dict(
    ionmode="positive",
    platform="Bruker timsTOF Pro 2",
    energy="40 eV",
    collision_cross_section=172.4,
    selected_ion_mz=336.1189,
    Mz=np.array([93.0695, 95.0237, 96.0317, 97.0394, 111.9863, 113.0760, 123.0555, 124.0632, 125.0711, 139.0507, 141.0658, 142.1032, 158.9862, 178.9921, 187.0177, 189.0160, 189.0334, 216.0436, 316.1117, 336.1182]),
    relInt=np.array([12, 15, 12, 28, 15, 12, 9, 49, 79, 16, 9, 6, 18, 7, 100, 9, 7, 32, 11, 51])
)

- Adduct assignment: [M+H]+
- Neutral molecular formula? C13H19F2N3O3S
- Write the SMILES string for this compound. O=S(=O)(NCC1CCCCC1(F)F)c1cnn2c1OCCC2
